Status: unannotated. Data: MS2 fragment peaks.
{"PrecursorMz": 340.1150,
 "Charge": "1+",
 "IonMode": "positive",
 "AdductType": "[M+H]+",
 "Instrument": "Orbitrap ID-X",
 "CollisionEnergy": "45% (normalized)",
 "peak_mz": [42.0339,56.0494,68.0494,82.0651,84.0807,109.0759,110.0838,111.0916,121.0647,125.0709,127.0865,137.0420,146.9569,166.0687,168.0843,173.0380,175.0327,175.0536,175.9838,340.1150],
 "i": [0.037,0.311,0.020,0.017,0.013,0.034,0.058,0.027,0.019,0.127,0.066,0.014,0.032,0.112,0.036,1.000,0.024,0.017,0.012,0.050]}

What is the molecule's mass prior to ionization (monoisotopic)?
339.1075
Label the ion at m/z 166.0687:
C9H12NS+
Loss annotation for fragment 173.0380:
C9H13NS
Assigned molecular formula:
C15H21N3O2S2
Give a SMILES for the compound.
Cc1nn(C)c(C)c1S(=O)(=O)N1CCC(c2ccsc2)CC1
